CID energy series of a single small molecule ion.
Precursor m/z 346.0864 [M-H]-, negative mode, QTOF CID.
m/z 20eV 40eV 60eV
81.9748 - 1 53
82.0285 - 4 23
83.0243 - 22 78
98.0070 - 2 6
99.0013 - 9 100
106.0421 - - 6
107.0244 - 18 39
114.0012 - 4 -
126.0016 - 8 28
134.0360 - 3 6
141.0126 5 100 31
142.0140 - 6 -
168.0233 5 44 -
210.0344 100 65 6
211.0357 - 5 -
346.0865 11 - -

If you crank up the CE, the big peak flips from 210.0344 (C8H8N3O2S-) to 99.0013 (C3H3N2S-).
{"fragments": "210.0344 C8H8N3O2S-, 168.0233 C6H6N3OS-, 141.0126 C5H5N2OS-, 126.0016 C5H4NOS-, 99.0013 C3H3N2S-, 82.0285 C4H4NO-, 81.9748 C3NS-", "formula": "C16H17N3O4S", "smiles": "COc1ccc2c(c1)OCCN(C(=O)c1csc(NC(C)=O)n1)C2"}
